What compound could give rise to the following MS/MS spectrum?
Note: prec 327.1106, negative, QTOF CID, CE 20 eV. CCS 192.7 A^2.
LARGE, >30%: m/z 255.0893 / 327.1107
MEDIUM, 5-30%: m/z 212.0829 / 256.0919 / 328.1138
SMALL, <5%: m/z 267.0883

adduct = [M-H]-
formula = C16H16N4O4
smiles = Cc1nccc(C(=O)Nc2ccc(C(=O)NCCC(=O)O)cc2)n1
